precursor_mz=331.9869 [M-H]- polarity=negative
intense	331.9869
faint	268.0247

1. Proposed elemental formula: C12H9F2NO4S2
2. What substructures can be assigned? ester; methoxy; aniline nitrogen; sulfonamide; benzene ring; thiophene; aryl fluoride
3. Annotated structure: COC(=O)c1sccc1S(=O)(=O)Nc1cc(F)ccc1F
4. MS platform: Orbitrap ID-X
5. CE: 20% (normalized)
